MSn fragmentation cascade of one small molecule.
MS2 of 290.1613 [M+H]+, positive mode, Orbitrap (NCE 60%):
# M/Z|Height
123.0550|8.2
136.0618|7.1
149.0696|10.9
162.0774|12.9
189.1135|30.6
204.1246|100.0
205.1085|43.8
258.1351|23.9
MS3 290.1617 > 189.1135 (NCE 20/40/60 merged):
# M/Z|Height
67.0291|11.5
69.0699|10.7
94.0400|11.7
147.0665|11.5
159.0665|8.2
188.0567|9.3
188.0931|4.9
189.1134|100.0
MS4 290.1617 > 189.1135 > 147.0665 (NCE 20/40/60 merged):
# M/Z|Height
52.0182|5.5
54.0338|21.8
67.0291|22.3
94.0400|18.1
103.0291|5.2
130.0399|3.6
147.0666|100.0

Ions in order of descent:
C14H20N5O2+ -(C4H7NO2)-> C10H13N4+ -(C3H6)-> C7H7N4+
Q: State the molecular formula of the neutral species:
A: C14H19N5O2
Q: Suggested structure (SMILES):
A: COCCc1nc(-c2cnc(C3CCCC3)nc2N)no1
